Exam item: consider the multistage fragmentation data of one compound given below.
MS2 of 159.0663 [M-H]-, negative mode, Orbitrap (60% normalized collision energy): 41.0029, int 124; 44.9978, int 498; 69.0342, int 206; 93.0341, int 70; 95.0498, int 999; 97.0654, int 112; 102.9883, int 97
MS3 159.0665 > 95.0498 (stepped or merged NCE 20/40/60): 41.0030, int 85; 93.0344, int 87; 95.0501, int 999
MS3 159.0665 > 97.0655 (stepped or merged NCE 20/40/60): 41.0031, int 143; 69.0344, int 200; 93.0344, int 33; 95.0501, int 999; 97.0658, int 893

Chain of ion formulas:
C7H11O4- -(CH4O3)-> C6H7O-
C7H11O4- -(CH2O3)-> C6H9O-
FORMULA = C7H12O4
CLASS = Lipids and lipid-like molecules > Fatty Acyls > Fatty acids and conjugates
NP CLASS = Fatty acids > Fatty Acids and Conjugates > Dicarboxylic acids
SMILES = O=C(O)CCCCCC(=O)O
NAME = pimelic acid
REPORTED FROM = Caenorhabditis elegans
